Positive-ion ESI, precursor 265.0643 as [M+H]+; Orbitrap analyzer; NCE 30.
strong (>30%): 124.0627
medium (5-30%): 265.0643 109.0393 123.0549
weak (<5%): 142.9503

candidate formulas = C12H12N2O3S (+0.6 ppm), C12H9F5O (-1.3 ppm), C20H8O (-1.9 ppm), C8H16F3O2PS (+3.6 ppm), C7H13ClN6OS (+3.8 ppm); 20 CHNOPSFCl formulas within 5 ppm
formula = C12H12N2O3S
fragments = 124.0627 C6H8N2O+, 123.0549 C6H7N2O+, 109.0393 C5H5N2O+
smiles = COc1ccc(NS(=O)(=O)c2ccccc2)cn1
